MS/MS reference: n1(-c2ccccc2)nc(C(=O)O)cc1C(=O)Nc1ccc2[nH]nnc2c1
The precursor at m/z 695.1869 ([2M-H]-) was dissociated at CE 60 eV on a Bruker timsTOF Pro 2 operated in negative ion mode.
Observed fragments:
116.051 5
131.024 4
143.062 21
157.054 4
159.031 100
184.063 7
187.051 5
260.095 2
303.101 15
347.089 2
